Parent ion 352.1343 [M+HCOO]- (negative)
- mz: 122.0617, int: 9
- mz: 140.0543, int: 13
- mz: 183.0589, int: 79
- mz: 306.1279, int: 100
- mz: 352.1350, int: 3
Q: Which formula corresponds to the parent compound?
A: C15H21N3O2S
Q: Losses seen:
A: CH2O2 (formic acid from the adduct) to 306.1279
Q: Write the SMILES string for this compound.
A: CCC(NC(=O)NC1CC(=O)N(C2CC2)C1)c1cccs1
Q: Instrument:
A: Bruker timsTOF Pro 2
Q: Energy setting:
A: 20 eV
Q: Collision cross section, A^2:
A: 188.4
